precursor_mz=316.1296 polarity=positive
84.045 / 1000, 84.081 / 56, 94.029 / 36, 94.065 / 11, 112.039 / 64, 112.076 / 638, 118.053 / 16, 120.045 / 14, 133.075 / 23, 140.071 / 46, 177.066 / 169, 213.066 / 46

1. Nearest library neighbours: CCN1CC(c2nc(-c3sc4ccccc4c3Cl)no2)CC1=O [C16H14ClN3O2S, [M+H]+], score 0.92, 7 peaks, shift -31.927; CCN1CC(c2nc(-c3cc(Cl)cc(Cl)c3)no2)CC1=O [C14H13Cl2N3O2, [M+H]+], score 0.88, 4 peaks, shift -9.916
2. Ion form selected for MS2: [M+H]+
3. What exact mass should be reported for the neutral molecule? 315.1219
4. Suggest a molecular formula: C16H17N3O4
5. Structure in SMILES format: C1C(=O)N(CC)CC1C(=O)Nc1cccc2c1C(=O)N(C)C2=O
6. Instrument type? Bruker timsTOF Pro 2
7. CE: 40 eV
8. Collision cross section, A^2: 177.4
